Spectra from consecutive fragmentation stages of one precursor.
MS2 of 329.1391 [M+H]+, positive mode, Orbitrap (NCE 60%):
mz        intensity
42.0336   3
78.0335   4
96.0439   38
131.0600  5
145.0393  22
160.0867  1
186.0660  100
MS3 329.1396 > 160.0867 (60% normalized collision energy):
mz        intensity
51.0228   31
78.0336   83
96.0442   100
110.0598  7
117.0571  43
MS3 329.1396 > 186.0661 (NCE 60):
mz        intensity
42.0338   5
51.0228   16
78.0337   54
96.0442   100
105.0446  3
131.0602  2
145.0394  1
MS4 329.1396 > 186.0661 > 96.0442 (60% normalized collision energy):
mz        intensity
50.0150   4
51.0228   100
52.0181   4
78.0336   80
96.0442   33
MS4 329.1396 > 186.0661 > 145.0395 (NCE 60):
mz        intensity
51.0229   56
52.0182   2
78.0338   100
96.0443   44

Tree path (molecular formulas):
C20H17N4O+ -(C11H7NO)-> C9H10N3+
C20H17N4O+ -(C10H9N)-> C10H8N3O+ -(C2H3N)-> C8H5N2O+
What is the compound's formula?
C20H16N4O
Identify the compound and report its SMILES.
Cc1c(C(=O)Nc2ccc3ccccc3c2)cnn1-c1ccccn1
Record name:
5-methyl-N-(2-naphthyl)-1-(2-pyridinyl)-1H-pyrazole-4-carboxamide
